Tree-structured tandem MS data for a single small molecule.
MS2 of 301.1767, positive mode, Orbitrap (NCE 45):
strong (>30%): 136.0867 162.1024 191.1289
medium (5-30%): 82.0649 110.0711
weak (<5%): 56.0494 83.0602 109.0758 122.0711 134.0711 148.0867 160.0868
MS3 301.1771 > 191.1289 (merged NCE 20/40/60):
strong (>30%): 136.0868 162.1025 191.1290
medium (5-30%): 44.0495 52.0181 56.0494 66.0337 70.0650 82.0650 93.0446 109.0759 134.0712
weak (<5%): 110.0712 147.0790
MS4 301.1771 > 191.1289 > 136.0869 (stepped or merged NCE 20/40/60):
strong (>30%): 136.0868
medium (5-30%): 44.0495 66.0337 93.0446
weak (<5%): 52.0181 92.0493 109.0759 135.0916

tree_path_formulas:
C15H21N6O+ -(C5H6N2O)-> C10H15N4+ -(C3H5N)-> C7H10N3+
Precursor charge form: [M+H]+. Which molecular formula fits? C15H20N6O. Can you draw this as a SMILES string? C1CN(c2cc(C)ncn2)CCN1Cc1nnc(C2CC2)o1.
